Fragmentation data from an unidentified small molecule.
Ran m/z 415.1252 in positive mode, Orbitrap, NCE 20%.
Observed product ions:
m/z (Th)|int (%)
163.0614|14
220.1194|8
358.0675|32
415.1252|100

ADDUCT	[M+H]+
FORMULA	C17H18ClF3N6O
GROUPS	tertiary amine; urea; benzene ring; piperazine; pyrimidine; trifluoromethyl; aryl chloride
SMILES	c1cc(NC(=O)Nc2cnc(N3CCN(C)CC3)nc2)cc(C(F)(F)F)c1Cl
